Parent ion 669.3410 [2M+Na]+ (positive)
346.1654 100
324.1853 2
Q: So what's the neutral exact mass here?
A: 323.1758
Q: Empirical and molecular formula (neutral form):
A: C15H22FN5O2
Q: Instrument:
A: Bruker timsTOF Pro 2
Q: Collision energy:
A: stepped 20/40/60 eV
Q: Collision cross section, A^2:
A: 228.0
